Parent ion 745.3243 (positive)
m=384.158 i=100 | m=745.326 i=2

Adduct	[2M+Na]+
Neutral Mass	361.1678
Formula	C23H23NO3
Precursor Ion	C46H46N2NaO6+
Instrument	Bruker timsTOF Pro 2
Collision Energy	stepped 20/40/60 eV
Ccs	264.5
